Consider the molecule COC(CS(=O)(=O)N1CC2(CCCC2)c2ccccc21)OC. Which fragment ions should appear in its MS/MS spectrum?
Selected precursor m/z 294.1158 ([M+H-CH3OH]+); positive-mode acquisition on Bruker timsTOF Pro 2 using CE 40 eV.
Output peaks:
strong (>30%): 143.073 130.065
medium (5-30%): 172.112 171.104 156.081 170.096 157.088 198.128
CCS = 164.5
